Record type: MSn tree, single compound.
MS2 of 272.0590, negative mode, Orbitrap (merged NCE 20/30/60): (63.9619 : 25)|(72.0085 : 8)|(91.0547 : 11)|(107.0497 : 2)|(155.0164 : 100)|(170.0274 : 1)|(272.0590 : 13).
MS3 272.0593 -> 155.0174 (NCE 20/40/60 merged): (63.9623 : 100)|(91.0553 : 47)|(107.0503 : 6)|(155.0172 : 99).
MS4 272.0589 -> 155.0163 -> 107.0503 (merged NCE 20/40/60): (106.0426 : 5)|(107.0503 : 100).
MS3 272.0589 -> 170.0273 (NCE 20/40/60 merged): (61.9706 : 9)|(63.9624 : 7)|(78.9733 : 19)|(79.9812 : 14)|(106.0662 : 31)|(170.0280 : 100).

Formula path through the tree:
C11H14NO5S- -(C4H7NO3)-> C7H7O2S- -(OS)-> C7H7O-
C11H14NO5S- -(C4H6O3)-> C7H8NO2S-
{"adduct": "[M-H]-", "formula": "C11H15NO5S", "smiles": "O=S(=O)(NC(C(=O)O)C(C)O)c1ccc(C)cc1"}
